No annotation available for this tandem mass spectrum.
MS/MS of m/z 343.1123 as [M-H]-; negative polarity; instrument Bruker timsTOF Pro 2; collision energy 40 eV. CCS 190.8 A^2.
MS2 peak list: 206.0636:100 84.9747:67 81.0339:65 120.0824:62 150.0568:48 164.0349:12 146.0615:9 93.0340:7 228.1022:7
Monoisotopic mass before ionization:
344.1195
For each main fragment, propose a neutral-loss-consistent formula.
206.0636 C11H12NOS-, 164.0349 C8H6NO3-, 150.0568 C8H8NO2-, 146.0615 C9H8NO-, 120.0824 C8H10N-, 93.0340 C6H5O-, 84.9747 C3HOS-, 81.0339 C5H5O-
Formula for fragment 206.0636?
C11H12NOS-
Which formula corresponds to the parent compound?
C18H20N2O3S
What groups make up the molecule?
amide; thioether; benzene ring; furan
Deduced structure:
Cc1ccoc1C(=O)N1CSCC1C(=O)Nc1cccc(C)c1C
